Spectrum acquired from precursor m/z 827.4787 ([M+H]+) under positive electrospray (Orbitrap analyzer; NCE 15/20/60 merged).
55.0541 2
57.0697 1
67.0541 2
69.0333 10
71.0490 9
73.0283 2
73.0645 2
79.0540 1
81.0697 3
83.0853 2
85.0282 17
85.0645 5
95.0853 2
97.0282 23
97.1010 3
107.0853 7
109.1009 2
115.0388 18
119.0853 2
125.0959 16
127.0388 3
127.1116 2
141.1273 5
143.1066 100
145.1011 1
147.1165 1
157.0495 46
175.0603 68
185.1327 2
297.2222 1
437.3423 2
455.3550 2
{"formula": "C43H70O15", "groups": "ester, alcohol, glycoside, steroid-type tetracycle", "name": "Astragaloside II", "smiles": "CC(=O)OC1C(OC2CCC34CC35CCC3(C)C(C6(C)CCC(C(C)(C)O)O6)C(O)CC3(C)C5CC(OC3OC(CO)C(O)C(O)C3O)C4C2(C)C)OCC(O)C1O", "reported_from": "Astragalus mongholicus, Astragalus membranaceus, Astragalus oleifolius, Astragalus trigonus and 15 more"}
